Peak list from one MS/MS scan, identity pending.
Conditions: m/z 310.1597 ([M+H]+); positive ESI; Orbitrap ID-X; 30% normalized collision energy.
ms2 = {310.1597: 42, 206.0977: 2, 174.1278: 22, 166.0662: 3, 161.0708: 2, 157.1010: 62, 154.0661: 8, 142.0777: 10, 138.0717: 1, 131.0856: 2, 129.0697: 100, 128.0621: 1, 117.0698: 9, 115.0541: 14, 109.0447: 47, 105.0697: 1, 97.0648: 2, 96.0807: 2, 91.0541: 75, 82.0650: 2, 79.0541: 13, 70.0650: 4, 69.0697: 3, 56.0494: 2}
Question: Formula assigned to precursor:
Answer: C20H21FNO+
Question: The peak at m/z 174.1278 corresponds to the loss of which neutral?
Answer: C8H5FO
Question: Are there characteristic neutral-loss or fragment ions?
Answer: 109.0447 = fluorobenzyl, 91.0541 = benzyl/tropylium
Question: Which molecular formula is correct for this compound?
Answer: C20H20FNO
Question: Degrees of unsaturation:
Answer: 11
Question: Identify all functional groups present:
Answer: amide, benzene ring, aryl fluoride
Question: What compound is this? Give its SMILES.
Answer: O=C(Cc1ccc(F)cc1)N1CC2(CC(c3ccccc3)C2)C1
